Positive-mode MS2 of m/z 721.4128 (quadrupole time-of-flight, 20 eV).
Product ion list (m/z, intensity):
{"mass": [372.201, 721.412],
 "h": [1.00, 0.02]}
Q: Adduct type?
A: [2M+Na]+
Q: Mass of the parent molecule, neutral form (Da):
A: 349.2114
Q: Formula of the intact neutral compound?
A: C17H27N5O3
Q: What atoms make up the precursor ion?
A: C34H54N10NaO6+
